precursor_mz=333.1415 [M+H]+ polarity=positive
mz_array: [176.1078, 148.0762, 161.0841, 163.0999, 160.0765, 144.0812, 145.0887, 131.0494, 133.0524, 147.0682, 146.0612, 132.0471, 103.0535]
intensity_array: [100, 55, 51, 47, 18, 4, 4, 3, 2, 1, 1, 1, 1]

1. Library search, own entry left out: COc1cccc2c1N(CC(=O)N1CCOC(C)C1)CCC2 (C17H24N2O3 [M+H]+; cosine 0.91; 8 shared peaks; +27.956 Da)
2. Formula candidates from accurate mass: C18H18F2N2O2 (+1.8 ppm), C11H24O11 (+7.1 ppm), C14H24ClF3O3 (-7.2 ppm); 62 CHNOPSFCl formulas within 10 ppm
3. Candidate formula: C18H18F2N2O2
4. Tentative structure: COc1cccc2c1N(CC(=O)Nc1cc(F)cc(F)c1)CCC2
5. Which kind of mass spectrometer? Bruker timsTOF Pro 2
6. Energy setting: 40 eV
7. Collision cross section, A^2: 177.0
